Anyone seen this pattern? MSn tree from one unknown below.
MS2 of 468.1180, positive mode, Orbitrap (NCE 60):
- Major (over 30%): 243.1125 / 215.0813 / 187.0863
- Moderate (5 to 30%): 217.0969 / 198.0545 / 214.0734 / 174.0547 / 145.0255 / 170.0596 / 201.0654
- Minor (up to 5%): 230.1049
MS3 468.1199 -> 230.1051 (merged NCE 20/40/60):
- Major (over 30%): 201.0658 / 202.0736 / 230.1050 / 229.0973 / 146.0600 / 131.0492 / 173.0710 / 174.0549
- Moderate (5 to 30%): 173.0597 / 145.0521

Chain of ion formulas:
C21H21F3N3O4S+ -(C8H7F3NO2S)-> C13H14N2O2+
1. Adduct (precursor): [M+H]+
2. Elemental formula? C21H20F3N3O4S
3. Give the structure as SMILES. CCOc1ccc(-c2ccc(=O)n(CCNS(=O)(=O)c3ccccc3C(F)(F)F)n2)cc1
